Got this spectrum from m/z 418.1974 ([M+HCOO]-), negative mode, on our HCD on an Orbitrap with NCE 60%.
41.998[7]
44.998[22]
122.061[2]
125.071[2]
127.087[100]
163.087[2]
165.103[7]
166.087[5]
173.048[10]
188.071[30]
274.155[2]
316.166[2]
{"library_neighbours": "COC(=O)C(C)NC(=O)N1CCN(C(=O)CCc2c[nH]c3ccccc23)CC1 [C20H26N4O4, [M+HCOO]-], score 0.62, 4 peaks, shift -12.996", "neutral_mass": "373.2002", "formula": "C20H27N3O4", "diagnostic_ions": "41.998 = cyanate", "smiles": "CCC(=O)N1CCCCC1C(=O)NC1CC(=O)N(c2cccc(OC)c2)C1"}
